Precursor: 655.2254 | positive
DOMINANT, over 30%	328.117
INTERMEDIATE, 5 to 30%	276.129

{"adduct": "[2M+H]+", "formula": "C16H16F3NO3", "precursor_ion": "C32H33F6N2O6+", "instrument": "Bruker timsTOF Pro 2", "collision_energy": "20 eV", "ccs": "246.1"}
